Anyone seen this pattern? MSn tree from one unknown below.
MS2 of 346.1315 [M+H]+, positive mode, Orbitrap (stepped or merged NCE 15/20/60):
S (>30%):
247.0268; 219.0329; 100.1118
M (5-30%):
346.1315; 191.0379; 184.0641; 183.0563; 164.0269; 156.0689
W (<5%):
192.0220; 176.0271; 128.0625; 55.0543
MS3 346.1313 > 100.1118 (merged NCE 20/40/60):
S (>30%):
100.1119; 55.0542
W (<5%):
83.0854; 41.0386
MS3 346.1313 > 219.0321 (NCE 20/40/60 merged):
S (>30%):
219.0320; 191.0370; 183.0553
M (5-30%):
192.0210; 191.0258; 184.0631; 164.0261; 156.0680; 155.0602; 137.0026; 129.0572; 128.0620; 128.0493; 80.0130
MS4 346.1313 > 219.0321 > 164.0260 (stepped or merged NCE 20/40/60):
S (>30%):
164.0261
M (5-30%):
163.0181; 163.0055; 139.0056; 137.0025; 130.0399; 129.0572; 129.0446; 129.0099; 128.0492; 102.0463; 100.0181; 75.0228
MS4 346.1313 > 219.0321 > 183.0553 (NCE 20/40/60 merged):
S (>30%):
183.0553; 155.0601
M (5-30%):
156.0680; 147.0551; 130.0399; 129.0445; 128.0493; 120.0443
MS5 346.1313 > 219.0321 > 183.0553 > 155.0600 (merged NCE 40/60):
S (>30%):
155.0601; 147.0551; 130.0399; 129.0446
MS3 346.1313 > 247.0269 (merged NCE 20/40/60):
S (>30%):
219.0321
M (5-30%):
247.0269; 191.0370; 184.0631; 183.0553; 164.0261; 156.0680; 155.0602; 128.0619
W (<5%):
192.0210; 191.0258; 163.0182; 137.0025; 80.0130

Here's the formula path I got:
C18H21ClN3O2+ -(C12H7ClN2O2)-> C6H14N+
C18H21ClN3O2+ -(C7H13NO)-> C11H8ClN2O+ -(C2HNO)-> C9H7ClN+
C18H21ClN3O2+ -(C7H13NO)-> C11H8ClN2O+ -(ClH)-> C11H7N2O+ -(CO)-> C10H7N2+
C18H21ClN3O2+ -(C6H13N)-> C12H8ClN2O2+
Q: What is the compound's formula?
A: C18H20ClN3O2
Q: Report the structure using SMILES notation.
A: O=C(Cn1nc(-c2ccc(Cl)cc2)ccc1=O)N1CCCCCC1
